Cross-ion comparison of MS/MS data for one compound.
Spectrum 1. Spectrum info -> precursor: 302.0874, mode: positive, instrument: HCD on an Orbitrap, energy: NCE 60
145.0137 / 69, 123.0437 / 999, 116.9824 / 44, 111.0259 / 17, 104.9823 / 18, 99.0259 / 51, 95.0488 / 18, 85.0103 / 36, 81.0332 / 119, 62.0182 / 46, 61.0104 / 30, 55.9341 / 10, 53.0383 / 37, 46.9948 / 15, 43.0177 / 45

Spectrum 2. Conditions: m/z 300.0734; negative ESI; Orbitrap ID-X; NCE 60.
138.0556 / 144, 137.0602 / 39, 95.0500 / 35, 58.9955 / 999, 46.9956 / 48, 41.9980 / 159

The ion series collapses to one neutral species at 301.0801 from 302.0874 as [M+H]+; 301.0807 from 300.0734 as [M-H]-.
Assigned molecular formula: C13H19NO3S2
What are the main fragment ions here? from the [M-H]- precursor, 138.0556 C7H8NO2-, 137.0602 C8H9O2-, 58.9955 C2H3S-, 46.9956 CH3S-, 41.9980 CNO-
SMILES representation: C(=O)(NCC1(O)CSCCSC1)c1cc(C)oc1C
